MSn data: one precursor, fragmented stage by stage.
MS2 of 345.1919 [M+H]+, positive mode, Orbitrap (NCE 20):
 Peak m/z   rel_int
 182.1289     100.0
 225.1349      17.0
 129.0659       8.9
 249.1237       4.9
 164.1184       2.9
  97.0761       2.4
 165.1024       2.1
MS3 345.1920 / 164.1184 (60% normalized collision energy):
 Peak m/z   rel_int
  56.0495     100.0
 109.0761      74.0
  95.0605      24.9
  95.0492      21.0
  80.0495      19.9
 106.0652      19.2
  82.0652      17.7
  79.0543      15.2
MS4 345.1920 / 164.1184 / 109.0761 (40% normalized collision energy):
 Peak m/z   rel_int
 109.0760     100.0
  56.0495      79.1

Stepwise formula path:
C18H25N4O3+, minus C9H11NO3 gives C9H14N3+, minus C3H5N gives C6H9N2+
Determine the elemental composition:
C18H24N4O3
Canonical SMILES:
Cc1c(C2OCCC2NC(=O)NC(C)c2cccc(O)c2)cnn1C
